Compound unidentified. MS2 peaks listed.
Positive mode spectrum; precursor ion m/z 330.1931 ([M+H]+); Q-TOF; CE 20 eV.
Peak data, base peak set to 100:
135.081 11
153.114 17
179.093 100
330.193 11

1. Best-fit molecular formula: C17H23N5O2
2. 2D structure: COc1ccc(CNC(=O)NCCc2nnc3n2CCC3)cc1C
